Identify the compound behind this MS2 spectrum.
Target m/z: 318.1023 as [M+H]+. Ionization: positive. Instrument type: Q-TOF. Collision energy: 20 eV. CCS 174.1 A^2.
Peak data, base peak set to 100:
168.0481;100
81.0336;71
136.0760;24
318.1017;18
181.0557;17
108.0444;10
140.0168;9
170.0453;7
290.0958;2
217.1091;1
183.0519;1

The [M+H]+ assignment implies a neutral mass of 318.1023 - 1.0073 = 317.0950 Da.
Elemental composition C14H15N5O2S (+1.2 ppm, RDBE 10), picked from 54 formulas within 10 ppm.
Peak-by-peak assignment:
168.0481 C8H10NOS+, loss of C6H6N4O
140.0168 C6H6NOS+, loss of C8H10N4O
136.0760 C8H10NO+, loss of C6H6N4OS
108.0444 C6H6NO+, loss of C8H10N4OS
81.0336 C5H5O+, loss of C9H11N5OS
Substructures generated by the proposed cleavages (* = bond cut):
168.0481 *SCc1ccc(OCC)cn1
140.0168 *Oc1ccc(CS*)nc1
136.0760 *Cc1ccc(OCC)cn1
81.0336 *Cc1ccco1
Match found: C14H15N5O2S / CCOc1ccc(CSc2nnnn2Cc2ccco2)nc1
